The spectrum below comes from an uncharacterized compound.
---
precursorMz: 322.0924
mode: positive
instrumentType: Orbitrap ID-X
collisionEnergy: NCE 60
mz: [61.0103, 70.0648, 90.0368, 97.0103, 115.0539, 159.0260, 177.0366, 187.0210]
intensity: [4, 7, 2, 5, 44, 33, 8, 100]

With [M+H]+ as the ion type, we get M = 322.0924 - 1.0073 = 321.0851.
Formula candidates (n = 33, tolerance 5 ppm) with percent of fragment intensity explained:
C16H19NO2S2 -1.9 ppm, 100%
C9H16FN7OS2 +2.9 ppm, 100%
C7H18F2N5O3PS +4.7 ppm, 100%
Candidate C16H19NO2S2 preferred (-1.9 ppm, RDBE 8); candidates such as C9H16FN7OS2 achieve the same coverage only with more heteroatom kinds.
Assigned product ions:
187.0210 C11H7OS+, loss of C5H13NOS
159.0260 C10H7S+, loss of C6H13NO2S
97.0103 C5H5S+, loss of C11H15NO2S
70.0648 C4H8N+, loss of C12H12O2S2
61.0103 C2H5S+, loss of C14H15NO2S
Possible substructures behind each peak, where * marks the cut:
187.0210 *C(=O)c1ccc(-c2ccsc2)cc1
159.0260 *c1ccc(-c2ccsc2)cc1
The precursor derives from N-[2-hydroxy-4-(methylsulfanyl)butyl]-4-(thiophen-3-yl)benzamide (C16H19NO2S2), SMILES CSCCC(O)CNC(=O)c1ccc(-c2ccsc2)cc1.
Note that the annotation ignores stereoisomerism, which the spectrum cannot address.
